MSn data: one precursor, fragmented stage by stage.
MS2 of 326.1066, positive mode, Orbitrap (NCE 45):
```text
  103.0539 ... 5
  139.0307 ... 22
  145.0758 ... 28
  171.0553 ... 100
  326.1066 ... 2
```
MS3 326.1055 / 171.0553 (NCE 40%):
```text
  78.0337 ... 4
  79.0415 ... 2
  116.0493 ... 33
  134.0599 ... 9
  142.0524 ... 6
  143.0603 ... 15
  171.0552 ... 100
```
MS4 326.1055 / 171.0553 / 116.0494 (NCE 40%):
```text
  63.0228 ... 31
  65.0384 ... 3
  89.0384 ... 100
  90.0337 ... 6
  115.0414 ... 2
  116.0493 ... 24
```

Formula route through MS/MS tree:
C18H17ClN3O+, minus C8H10ClN gives C10H7N2O+, minus C2HNO gives C8H6N+
Q: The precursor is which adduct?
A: [M+H]+
Q: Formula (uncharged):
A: C18H16ClN3O
Q: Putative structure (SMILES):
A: N(CCc1ccc(Cl)cc1)C(=O)c1cccn1-c1cccnc1
Q: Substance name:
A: N-[2-(4-CHLOROPHENYL)ETHYL]-1-(PYRIDIN-3-YL)-1H-PYRROLE-2-CARBOXAMIDE
